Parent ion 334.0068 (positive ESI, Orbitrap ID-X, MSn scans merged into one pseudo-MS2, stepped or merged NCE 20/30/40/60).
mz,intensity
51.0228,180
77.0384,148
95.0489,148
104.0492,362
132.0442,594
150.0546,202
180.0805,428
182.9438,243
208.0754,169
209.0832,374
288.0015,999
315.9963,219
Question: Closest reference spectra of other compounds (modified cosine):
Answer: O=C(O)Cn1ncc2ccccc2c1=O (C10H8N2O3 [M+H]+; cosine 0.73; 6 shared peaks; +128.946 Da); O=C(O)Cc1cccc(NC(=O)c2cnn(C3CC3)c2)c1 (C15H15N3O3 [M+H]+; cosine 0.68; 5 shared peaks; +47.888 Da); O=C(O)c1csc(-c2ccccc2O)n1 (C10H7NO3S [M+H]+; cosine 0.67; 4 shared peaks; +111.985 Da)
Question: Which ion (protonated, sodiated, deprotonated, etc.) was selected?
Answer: [M+H]+
Question: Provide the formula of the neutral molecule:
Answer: C15H12BrNO3
Question: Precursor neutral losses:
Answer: H2O (water) to 315.9963; CH2O2 (formic acid (or H2O + CO)) to 288.0015
Question: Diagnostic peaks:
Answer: 77.0384 = phenyl
Question: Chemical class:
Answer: Benzophenones
Question: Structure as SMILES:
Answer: Nc1c(CC(=O)O)cccc1C(=O)c1ccc(Br)cc1
Question: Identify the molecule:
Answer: Bromfenac
